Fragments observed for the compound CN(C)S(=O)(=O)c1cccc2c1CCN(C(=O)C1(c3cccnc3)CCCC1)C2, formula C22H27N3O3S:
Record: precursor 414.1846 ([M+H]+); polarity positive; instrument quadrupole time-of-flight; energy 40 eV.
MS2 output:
HIGH [> 30 %]: [148.113 147.105 146.097 277.170 414.185]
MID [5–30 %]: [369.127 119.074 248.144]
LOW [≤ 5 %]: [305.166 249.152 118.067 239.086 106.065 160.076 276.163 132.081]
